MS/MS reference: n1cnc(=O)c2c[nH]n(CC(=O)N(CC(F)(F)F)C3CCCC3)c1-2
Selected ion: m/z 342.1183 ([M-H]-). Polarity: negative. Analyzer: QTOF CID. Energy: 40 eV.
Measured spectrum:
Tall (> 30 %)	145.0160, 147.0313 [C6H3N4O-], 171.0313, 174.0185, 187.0262 [C8H3N4O2-], 213.0291, 254.1047 [C13H12N5O-], 282.0998 [C14H12N5O2-]
CCS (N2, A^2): 170.8
